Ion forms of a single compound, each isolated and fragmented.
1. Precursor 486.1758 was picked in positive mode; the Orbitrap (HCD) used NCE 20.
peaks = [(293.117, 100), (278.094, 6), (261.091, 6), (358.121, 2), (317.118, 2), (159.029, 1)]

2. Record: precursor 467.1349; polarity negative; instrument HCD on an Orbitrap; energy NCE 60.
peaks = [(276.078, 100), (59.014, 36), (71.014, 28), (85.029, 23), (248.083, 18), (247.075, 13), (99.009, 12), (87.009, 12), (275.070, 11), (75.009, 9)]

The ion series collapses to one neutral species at 468.1420 from 486.1758 as [M+NH4]+, 468.1422 from 467.1349 as [M-H]-.
Candidate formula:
C25H24O9
Assigned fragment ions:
from the [M-H]- precursor, 248.083 C17H12O2-; 247.075 C17H11O2-; 85.029 C4H5O2-; 71.014 C3H3O2-; 59.014 C2H3O2-
Known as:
Echoside B
Give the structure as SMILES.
COc1c(-c2ccccc2)cc(OC2OC(C(=O)O)C(O)C(O)C2O)c(-c2ccccc2)c1O
